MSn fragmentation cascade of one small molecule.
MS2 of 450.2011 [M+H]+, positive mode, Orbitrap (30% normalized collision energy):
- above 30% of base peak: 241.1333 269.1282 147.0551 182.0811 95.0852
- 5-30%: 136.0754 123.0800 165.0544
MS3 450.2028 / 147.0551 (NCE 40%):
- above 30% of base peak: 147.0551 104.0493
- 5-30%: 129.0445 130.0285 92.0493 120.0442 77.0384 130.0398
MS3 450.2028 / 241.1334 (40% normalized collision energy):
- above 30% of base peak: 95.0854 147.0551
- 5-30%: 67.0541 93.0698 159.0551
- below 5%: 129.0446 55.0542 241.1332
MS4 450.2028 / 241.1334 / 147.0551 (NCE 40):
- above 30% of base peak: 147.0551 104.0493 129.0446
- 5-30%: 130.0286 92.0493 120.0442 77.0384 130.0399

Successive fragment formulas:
C25H28N3O5+, minus C17H21NO4 gives C8H7N2O+
C25H28N3O5+, minus C10H11NO4 gives C15H17N2O+, minus C7H10 gives C8H7N2O+
Write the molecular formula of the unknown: C25H27N3O5. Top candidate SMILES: O=C(NC(Cc1ccc(O)cc1)C(=O)O)C1CCC(Cn2cnc3ccccc3c2=O)CC1.
